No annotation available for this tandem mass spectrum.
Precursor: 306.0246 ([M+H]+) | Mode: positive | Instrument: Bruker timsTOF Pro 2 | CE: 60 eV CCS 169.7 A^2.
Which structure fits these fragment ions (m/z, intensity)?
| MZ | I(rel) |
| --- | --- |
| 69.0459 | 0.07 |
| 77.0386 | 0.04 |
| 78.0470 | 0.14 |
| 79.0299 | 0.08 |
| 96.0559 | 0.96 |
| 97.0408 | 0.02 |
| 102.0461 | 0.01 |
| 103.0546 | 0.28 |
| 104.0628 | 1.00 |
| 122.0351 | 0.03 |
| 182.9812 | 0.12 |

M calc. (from [M+H]+): 306.0246 - 1.0073 = 305.0173 Da
The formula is C13H12BrN3O (+3.1 ppm, RDBE 9).
Assigned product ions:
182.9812 C8H8Br+, loss of C5H5N3O
104.0628 C8H8+, loss of C5H5BrN3O
103.0546 C8H7+, loss of C5H6BrN3O
96.0559 C4H6N3+, loss of C9H7BrO
79.0299 C4H3N2+, loss of C9H10BrNO
78.0470 C6H6+, loss of C7H7BrN3O
77.0386 C6H5+, loss of C7H8BrN3O; phenyl
Interpreted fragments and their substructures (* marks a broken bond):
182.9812 *C(C)c1ccc(Br)cc1
104.0628 *c1ccc(C(*)C)cc1
103.0546 *c1ccc(C(*)C)cc1
96.0559 *Nc1cnccn1
Answer: C13H12BrN3O, c1(NC(=O)C(C)c2ccc(Br)cc2)cnccn1
